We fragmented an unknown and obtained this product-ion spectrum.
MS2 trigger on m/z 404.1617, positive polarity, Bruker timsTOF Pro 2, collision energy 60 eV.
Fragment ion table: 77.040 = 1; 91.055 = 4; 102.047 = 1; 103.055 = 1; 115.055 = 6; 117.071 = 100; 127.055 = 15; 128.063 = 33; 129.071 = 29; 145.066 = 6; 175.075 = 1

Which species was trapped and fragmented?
[M+H]+
Mass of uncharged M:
403.1532
Assign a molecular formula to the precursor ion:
C23H22N3O4+
Major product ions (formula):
129.071 C10H9+, 128.063 C10H8+, 117.071 C9H9+
What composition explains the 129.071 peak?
C10H9+
Which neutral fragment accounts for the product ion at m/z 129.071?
C13H13N3O4
MolecularFormula:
C23H21N3O4
Note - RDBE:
15
Which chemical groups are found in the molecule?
amide; benzene ring; pyrazole
Which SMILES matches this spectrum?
Cc1ccc2c(=O)cc(C(=O)Nc3c(C)n(C)n(-c4ccccc4)c3=O)oc2c1C
